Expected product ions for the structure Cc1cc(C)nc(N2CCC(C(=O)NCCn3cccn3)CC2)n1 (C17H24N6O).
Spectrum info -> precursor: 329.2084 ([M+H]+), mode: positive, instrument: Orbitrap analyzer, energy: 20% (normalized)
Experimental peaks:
# Large
329.2082 [C17H25N6O+], 218.1288 [C12H16N3O+]
# Medium
261.1710 [C14H21N4O+], 220.1442 [C12H18N3O+], 190.1337 [C11H16N3+]
# Small
275.1615, 246.1351, 219.1602 [C12H19N4+], 202.0863, 136.0754 [C8H10NO+]
